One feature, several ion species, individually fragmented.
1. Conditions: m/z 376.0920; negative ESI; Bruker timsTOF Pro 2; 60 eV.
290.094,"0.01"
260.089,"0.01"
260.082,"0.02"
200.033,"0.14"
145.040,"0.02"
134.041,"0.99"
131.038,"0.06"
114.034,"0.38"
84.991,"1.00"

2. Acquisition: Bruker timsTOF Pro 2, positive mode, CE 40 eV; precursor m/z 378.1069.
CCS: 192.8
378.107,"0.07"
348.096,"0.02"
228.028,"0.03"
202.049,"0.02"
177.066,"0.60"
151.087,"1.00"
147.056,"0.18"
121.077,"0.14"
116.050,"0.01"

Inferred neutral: 377.0993 from 376.0920 as [M-H]-, 377.0996 from 378.1069 as [M+H]+
Formula	C18H14F3N3O3
Fragments	from the [M+H]+ precursor, 177.066 C9H9N2O2+; 151.087 C8H11N2O+; 147.056 C8H7N2O+; 121.077 C7H9N2+
Smiles	O=C(Nc1cnc2c(c1)COCC2)c1cc2c(OC(F)(F)F)cccc2[nH]1
